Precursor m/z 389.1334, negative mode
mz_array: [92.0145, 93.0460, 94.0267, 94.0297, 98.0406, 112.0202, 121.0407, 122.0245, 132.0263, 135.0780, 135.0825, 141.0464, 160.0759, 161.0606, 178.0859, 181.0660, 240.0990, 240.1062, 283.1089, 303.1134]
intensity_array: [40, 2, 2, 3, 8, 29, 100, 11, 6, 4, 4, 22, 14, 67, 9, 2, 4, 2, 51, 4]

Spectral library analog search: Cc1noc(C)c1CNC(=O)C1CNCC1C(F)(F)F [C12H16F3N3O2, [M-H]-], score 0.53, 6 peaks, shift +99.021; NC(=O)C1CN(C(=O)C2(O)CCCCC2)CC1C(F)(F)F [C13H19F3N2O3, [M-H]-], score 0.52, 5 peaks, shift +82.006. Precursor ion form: [M+HCOO]-. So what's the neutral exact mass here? 344.1348. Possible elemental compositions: C16H19F3N2O3 (+1.2 ppm), C15H30Cl2O2S (+2.4 ppm), C14H24N4O2S2 (+3.3 ppm), C13H20N4O7 (+5.8 ppm); 70 CHNOPSFCl formulas within 10 ppm. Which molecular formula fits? C16H19F3N2O3. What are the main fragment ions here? 283.1089 C16H15N2O3-; 161.0606 C10H9O2-; 121.0407 C6H5N2O-. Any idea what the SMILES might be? COCc1cccc(CC(=O)N2CC(C(N)=O)C(C(F)(F)F)C2)c1. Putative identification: (3S,4S)-1-{2-[3-(methoxymethyl)phenyl]acetyl}-4-(trifluoromethyl)pyrrolidine-3-carboxamide. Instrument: Bruker timsTOF Pro 2. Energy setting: 40 eV. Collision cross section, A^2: 183.1.
